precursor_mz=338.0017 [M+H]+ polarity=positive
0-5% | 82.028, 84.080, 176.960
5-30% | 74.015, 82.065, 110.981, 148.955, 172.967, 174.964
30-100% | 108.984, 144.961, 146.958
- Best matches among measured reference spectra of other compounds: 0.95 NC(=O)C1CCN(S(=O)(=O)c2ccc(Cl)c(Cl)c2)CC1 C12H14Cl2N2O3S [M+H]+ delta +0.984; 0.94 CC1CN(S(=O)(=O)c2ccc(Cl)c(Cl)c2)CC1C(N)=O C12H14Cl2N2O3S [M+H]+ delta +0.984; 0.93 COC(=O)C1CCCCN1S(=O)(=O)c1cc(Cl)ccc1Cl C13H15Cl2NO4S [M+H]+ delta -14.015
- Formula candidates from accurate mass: C12H13Cl2NO4S (+0.6 ppm), C11H11Cl2FN3O2P (-1.7 ppm), C8H12Cl2F2N3O3P (-5.1 ppm), C11H2ClF2N7O2 (+5.2 ppm); 100 CHNOPSFCl formulas within 10 ppm
- What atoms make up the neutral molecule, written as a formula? C12H13Cl2NO4S
- Annotate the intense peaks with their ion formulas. 144.961 C6H3Cl2+, 108.984 C6H2Cl+, 84.080 C5H10N+, 82.065 C5H8N+, 74.015 C6H2+
- Double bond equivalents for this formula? 6
- Please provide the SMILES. O=C(O)C1CCN(S(=O)(=O)c2cc(Cl)cc(Cl)c2)CC1
- Instrument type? Bruker timsTOF Pro 2
- Collision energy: 60 eV
- Collision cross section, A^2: 168.4
